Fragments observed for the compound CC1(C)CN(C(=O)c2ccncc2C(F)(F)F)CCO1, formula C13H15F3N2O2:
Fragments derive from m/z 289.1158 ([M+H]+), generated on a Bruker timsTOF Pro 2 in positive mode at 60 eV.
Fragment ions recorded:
#1 m/z 78.0341 | intensity 0.03
#2 m/z 79.0421 | intensity 0.05
#3 m/z 101.0204 | intensity 0.10
#4 m/z 128.0316 | intensity 0.16
#5 m/z 146.0220 | intensity 0.04
#6 m/z 147.0294 | intensity 0.14
#7 m/z 148.0374 | intensity 1.00
#8 m/z 161.0455 | intensity 0.03
